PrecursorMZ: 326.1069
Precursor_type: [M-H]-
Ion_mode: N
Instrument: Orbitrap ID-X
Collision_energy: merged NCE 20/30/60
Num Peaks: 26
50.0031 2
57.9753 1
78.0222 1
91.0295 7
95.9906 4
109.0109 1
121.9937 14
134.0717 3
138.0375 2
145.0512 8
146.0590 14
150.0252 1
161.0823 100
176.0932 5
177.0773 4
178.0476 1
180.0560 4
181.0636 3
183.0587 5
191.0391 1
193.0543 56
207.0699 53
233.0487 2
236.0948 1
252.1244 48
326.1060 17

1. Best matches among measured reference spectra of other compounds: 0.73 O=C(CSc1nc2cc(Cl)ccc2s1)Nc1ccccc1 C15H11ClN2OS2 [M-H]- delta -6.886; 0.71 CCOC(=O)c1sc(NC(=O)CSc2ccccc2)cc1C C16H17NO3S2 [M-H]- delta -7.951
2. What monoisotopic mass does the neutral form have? 327.1154
3. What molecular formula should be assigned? C16H17N5OS
4. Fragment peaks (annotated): 207.0699 C9H11N4S-, 193.0543 C8H9N4S-, 161.0823 C8H9N4-, 146.0590 C7H6N4-, 145.0512 C7H5N4-
5. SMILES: CC(C)c1nnc2ccc(SCC(=O)Nc3ccccc3)nn12
